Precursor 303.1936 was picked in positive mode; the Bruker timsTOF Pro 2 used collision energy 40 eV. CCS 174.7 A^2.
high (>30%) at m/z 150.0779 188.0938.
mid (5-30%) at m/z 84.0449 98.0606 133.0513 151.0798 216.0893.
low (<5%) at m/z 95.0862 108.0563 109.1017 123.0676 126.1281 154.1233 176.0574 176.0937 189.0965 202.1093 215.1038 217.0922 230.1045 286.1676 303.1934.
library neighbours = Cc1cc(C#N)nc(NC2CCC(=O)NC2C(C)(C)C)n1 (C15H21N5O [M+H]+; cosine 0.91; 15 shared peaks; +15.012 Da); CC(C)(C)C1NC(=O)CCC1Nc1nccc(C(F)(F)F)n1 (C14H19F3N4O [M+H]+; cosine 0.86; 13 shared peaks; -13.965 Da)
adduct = [M+H]+
neutral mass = 302.1855
candidate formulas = C15H22N6O (+2.7 ppm), C14H27ClN4O (-3.4 ppm), C12H26N6OS (-8.5 ppm); 17 CHNOPSFCl formulas within 10 ppm
formula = C15H22N6O
fragments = 188.0938 C9H10N5+; 150.0779 C6H8N5+; 84.0449 C4H6NO+
smiles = Cn1ncc2c(NC3CCC(=O)NC3C(C)(C)C)ncnc21
name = (5R,6S)-6-tert-butyl-5-({1-methyl-1H-pyrazolo[3,4-d]pyrimidin-4-yl}amino)piperidin-2-one
